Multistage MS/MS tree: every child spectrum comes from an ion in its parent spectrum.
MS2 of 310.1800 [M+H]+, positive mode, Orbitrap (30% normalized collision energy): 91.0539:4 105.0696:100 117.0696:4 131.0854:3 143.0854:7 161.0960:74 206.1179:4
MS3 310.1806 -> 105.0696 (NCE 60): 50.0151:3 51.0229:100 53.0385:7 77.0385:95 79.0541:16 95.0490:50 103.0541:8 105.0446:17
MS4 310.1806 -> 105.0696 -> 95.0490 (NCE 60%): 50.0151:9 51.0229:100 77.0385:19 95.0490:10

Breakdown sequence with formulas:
C20H24NO2+ -(C12H15NO2)-> C8H9+
{"formula": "C20H23NO2", "smiles": "CC(NC(=O)C1(c2ccccc2)CCOCC1)c1ccccc1"}
